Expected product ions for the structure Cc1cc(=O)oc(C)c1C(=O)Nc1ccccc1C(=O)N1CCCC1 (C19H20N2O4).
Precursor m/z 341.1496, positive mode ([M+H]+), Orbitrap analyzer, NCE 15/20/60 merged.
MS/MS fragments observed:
43.0179 : 10; 72.0806 : 100 (C4H10N+); 109.0282 : 30 (C6H5O2+); 123.0439 : 14 (C7H7O2+); 151.0389 : 36 (C8H7O3+); 200.0706 : 13 (C12H10NO2+); 228.0656 : 16 (C13H10NO3+); 270.0762 : 49 (C15H12NO4+)
